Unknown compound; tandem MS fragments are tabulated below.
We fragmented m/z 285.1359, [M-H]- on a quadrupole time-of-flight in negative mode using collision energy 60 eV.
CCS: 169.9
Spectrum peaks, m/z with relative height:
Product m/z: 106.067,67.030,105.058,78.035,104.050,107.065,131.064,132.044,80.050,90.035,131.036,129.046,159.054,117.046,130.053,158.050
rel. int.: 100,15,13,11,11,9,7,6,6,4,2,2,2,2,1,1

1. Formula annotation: C15H18N4O2
2. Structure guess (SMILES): c1c[nH]c(C(=O)NC2CC(O)C2n2cccn2)c1C1CC1
